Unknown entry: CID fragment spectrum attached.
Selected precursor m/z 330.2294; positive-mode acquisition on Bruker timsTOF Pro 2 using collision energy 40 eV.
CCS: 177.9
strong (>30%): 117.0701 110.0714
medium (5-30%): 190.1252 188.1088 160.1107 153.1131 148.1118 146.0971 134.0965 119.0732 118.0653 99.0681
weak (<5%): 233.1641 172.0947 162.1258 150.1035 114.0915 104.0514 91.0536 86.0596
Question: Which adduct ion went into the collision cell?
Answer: [M+H]+
Question: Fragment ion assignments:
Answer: 188.1088 C12H14NO+; 160.1107 C11H14N+; 153.1131 C7H13N4+; 146.0971 C10H12N+; 134.0965 C9H12N+; 118.0653 C8H8N+; 117.0701 C9H9+; 110.0714 C5H8N3+
Question: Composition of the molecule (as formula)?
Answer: C18H27N5O
Question: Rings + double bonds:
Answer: 8
Question: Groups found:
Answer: tertiary amine; benzene ring; morpholine
Question: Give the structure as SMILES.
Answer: Cc1nnc(CN(C)CC2OCCN(C)C2c2ccccc2)n1C
